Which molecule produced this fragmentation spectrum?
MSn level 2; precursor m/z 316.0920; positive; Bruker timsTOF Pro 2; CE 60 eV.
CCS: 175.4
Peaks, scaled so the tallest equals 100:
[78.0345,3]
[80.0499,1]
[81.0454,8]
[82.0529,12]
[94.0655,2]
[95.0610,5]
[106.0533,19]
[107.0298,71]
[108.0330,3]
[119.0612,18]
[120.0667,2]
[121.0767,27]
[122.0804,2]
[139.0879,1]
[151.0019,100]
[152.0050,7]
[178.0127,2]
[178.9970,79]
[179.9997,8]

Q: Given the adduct [M+H]+, what is the neutral mass? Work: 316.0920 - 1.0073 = 315.0847 Da.
Formula: C16H14FN3OS, +1.8 ppm, RDBE 11 (one of 54 candidates at 10 ppm).
Working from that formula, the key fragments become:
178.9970 C9H4FOS+, loss of C7H11N3
151.0019 C8H4FS+, loss of C8H11N3O
82.0529 C4H6N2+, loss of C12H9FNOS
Fragments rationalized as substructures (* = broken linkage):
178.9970 *C(=O)c1cc2c(F)cccc2s1
151.0019 *c1cc2c(F)cccc2s1
Best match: 4-fluoro-N-{5H,6H,7H,8H-imidazo[1,2-a]pyridin-6-yl}-1-benzothiophene-2-carboxamide (C16H14FN3OS), SMILES C(=O)(NC1CCc2nccn2C1)c1cc2c(F)cccc2s1
